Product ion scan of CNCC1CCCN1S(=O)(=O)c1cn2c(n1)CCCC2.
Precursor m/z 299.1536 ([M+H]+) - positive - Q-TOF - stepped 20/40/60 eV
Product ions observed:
* 81.0468: 34
* 82.0664: 182
* 121.0769: 80
* 122.0845: 39
* 123.0927: 491
* 137.0717: 126
* 152.1191: 36
* 153.0490: 54
* 171.0598: 62
* 177.0705: 124
* 185.0389: 285
* 204.1501: 55
* 214.0657: 66
* 235.1927: 76
* 268.1125: 438
* 299.1543: 999
